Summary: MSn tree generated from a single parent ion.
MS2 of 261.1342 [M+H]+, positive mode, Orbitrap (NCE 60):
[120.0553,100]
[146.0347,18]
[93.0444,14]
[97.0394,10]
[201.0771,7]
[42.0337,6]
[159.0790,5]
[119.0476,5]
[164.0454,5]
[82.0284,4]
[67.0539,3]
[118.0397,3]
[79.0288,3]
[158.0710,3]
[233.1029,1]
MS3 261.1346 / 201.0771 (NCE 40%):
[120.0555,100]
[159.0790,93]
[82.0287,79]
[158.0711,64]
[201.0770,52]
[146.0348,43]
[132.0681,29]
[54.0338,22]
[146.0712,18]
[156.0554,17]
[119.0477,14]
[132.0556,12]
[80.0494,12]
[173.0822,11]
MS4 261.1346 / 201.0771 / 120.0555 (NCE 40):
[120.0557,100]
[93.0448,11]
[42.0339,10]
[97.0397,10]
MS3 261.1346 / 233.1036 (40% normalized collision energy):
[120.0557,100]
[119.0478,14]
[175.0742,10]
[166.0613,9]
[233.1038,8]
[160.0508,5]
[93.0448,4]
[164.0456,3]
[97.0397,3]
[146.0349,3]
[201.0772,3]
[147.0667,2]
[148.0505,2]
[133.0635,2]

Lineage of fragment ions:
C13H17N4O2+, minus C3H8O gives C10H9N4O+, minus C4H3NO gives C6H6N3+
C13H17N4O2+, minus C2H4 gives C11H13N4O2+
formula	C13H16N4O2
smiles	COC1(CNC(=O)c2cnc3cccnn23)CCC1
